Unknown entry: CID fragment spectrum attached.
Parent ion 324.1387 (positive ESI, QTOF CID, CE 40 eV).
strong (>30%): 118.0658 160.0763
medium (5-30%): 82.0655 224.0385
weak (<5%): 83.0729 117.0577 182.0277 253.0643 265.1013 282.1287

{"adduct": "[M+H]+", "formula": "C15H21N3O3S", "smiles": "CC(=O)N1CCc2ccc(S(=O)(=O)N3CCC(CN)C3)cc21", "name": "1-(6-{[3-(aminomethyl)pyrrolidin-1-yl]sulfonyl}-2,3-dihydro-1H-indol-1-yl)ethan-1-one"}
